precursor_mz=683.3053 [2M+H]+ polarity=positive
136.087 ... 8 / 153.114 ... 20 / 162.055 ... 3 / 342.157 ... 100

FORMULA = C17H19N5O3
SMILES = O=C(CN1C(=O)COc2ccccc21)NCCc1nnc2n1CCC2
INSTRUMENT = Bruker timsTOF Pro 2
COLLISION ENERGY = 20/40/60 eV combined
CCS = 240.7
